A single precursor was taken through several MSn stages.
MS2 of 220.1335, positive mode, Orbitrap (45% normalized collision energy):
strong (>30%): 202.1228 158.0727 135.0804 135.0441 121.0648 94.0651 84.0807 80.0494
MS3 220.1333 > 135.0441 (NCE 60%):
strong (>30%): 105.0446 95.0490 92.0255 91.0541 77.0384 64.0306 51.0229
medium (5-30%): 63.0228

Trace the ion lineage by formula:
C13H18NO2+ -(C5H11N)-> C8H7O2+
Anyone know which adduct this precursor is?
[M+H]+
Formula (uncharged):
C13H17NO2
Predicted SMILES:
COc1ccc(C(=O)C2CCNCC2)cc1
